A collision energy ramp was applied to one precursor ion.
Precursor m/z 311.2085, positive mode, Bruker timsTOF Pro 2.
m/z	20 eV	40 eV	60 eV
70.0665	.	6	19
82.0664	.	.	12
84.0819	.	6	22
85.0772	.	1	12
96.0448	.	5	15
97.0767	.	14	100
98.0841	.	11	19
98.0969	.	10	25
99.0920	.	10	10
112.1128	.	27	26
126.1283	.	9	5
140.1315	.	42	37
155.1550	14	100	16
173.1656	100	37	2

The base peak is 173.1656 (C9H21N2O+) when the collision energy is low and 97.0767 (C5H9N2+) when it is high.
1. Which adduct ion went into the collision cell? [M+H]+
2. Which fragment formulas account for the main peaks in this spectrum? 173.1656 C9H21N2O+, 155.1550 C9H19N2+, 140.1315 C8H16N2+, 112.1128 C7H14N+, 99.0920 C5H11N2+, 98.0969 C6H12N+, 98.0841 C5H10N2+, 97.0767 C5H9N2+
3. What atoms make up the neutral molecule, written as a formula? C15H26N4O3
4. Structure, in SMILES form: Cc1cc(CNC(=O)N2CCN(CC(C)(C)O)CC2C)on1
5. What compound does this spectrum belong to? 4-(2-hydroxy-2-methylpropyl)-2-methyl-N-[(3-methyl-1,2-oxazol-5-yl)methyl]piperazine-1-carboxamide
